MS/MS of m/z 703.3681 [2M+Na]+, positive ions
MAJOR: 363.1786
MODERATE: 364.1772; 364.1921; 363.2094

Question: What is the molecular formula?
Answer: C19H24N4O2
Question: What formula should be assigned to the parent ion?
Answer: C38H48N8NaO4+
Question: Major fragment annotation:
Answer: 363.1786 C19H24N4NaO2+
Question: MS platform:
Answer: Bruker timsTOF Pro 2
Question: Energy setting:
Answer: 20 eV
Question: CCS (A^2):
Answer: 282.4
